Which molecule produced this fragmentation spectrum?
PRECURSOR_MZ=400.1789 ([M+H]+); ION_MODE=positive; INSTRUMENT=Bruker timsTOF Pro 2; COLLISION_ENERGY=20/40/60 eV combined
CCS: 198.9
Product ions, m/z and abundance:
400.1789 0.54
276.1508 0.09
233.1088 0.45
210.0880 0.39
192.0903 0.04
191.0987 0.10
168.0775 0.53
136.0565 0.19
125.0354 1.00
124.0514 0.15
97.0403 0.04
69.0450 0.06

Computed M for [M+H]+: 400.1789 - 1.0073 = 399.1716
Taking C20H22FN5O3 from the 88 candidates at 10 ppm (+2.4 ppm error, RDBE 12).
Here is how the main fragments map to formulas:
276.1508 C15H19FN3O+, loss of C5H4N2O2
233.1088 C13H14FN2O+, loss of C7H9N3O2
210.0880 C9H12N3O3+, loss of C11H11FN2
191.0987 C11H12FN2+, loss of C9H11N3O3
69.0450 C3H5N2+, loss of C17H18FN3O3
Fragment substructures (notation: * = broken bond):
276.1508 *N1CCOCC1c1c(C)nn(-c2ccccc2F)c1C
233.1088 *OCC(*)c1c(C)nn(-c2ccccc2F)c1C
210.0880 *C1COCCN1C(=O)c1cn(C)c(=O)[nH]1
191.0987 *c1c(C)nn(-c2ccccc2F)c1C
Structure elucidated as Cc1nn(-c2ccccc2F)c(C)c1C1COCCN1C(=O)c1cn(C)c(=O)[nH]1; its formula is C20H22FN5O3.
